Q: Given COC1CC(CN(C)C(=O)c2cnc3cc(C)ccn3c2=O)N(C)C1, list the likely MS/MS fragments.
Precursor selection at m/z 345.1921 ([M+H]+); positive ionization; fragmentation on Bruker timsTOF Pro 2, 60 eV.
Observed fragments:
S, above 30% of base peak	92.0502 [C6H6N+]
M, 5-30%	96.0816 [C6H10N+]	119.0612 [C7H7N2+]	128.1078 [C7H14NO+]	187.0511 [C10H7N2O2+]
W, below 5%	81.0581 [C5H7N+]	94.0659 [C6H8N+]
